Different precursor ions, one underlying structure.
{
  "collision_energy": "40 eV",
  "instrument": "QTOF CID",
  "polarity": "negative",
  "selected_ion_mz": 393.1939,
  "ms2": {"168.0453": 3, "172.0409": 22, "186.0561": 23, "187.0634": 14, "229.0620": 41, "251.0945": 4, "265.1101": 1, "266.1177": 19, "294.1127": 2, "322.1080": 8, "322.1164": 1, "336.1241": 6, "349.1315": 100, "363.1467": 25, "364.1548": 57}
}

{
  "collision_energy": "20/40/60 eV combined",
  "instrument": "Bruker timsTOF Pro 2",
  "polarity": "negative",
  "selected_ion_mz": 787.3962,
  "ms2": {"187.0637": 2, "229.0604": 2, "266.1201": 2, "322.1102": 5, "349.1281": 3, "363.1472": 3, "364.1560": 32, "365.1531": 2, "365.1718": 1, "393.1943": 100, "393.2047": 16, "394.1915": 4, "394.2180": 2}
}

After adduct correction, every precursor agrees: 394.2012 from 393.1939 as [M-H]-, 394.2017 from 787.3962 as [2M-H]-.
Which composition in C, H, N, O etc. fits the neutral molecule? C22H26N4O3
What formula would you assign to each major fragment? from the [2M-H]- precursor, 393.1943 C22H25N4O3-
What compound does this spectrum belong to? N-{[6-(dimethylamino)pyridin-3-yl]methyl}-5-ethoxy-2-methyl-2H,3H,8H-furo[3,2-g]indole-7-carboxamide
Inferred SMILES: CCOc1cc2c(c3[nH]c(C(=O)NCc4ccc(N(C)C)nc4)cc13)OC(C)C2
